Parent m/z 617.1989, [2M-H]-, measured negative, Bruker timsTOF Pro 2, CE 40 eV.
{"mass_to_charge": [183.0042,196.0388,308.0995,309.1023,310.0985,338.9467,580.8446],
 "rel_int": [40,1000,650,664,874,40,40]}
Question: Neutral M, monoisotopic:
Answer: 309.1035
Question: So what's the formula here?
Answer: C15H19NO4S
Question: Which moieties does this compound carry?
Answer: carboxylic acid, sulfonamide, benzene ring
Question: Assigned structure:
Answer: O=C(O)C(CC1CC1)NS(=O)(=O)C1CC1c1ccccc1
